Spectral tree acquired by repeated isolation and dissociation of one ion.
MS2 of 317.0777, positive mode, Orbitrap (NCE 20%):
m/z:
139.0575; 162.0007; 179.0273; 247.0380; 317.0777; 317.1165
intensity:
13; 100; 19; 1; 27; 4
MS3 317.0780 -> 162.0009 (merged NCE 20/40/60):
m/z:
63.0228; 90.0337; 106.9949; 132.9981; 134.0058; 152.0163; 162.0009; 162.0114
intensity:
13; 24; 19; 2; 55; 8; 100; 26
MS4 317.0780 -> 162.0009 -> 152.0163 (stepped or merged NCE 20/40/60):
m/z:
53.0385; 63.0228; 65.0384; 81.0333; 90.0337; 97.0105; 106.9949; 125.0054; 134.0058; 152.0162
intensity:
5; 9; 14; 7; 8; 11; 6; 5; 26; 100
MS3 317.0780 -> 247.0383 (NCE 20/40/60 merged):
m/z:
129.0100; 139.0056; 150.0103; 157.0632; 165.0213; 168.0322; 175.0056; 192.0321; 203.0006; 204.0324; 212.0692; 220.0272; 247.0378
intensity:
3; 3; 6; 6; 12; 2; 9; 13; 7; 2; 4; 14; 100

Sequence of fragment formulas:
C16H17N2OS2+ -(C8H13NS)-> C8H4NOS+
- Adduct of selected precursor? [M+H]+
- What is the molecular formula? C16H16N2OS2
- Connectivity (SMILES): c1(C(C)(C)CNC(=O)c2ccc3ncsc3c2)ccsc1
